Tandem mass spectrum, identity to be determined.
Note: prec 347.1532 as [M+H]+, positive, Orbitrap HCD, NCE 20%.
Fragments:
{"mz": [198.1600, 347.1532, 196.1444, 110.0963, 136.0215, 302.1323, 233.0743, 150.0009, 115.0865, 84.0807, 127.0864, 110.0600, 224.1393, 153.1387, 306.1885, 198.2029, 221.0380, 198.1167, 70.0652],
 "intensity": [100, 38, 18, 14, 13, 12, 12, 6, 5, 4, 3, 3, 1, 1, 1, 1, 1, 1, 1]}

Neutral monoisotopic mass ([M+H]+): 347.1532 - 1.0073 = 346.1459 Da
5 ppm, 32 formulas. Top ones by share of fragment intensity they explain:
C17H22N4O2S -1.2 ppm, 99%
C10H19FN10OS +3.2 ppm, 92%
C14H23FN4O3S -4.5 ppm, 92%
Best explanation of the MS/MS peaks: C17H22N4O2S (-1.2 ppm, RDBE 9).
Explaining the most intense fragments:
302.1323 C16H20N3OS+, loss of formamide (or NH3 + CO) (CH3NO)
233.0743 C12H13N2OS+, loss of C5H10N2O
198.1600 C10H20N3O+, loss of C7H3NOS
196.1444 C10H18N3O+, loss of C7H5NOS
110.0963 C7H12N+, loss of C10H11N3O2S
Cleavage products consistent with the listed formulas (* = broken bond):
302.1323 *C1CCCN1C1CCN(C(=O)c2cc3ccsc3[nH]2)CC1
233.0743 *C1CCN(C(=O)c2cc3ccsc3[nH]2)CC1
198.1600 *N1CCC(N2CCCC2C(N)=O)CC1
196.1444 *N1CCC(N2CCCC2C(N)=O)CC1
The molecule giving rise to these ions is NC(=O)C1CCCN1C1CCN(C(=O)c2cc3ccsc3[nH]2)CC1 (C17H22N4O2S).
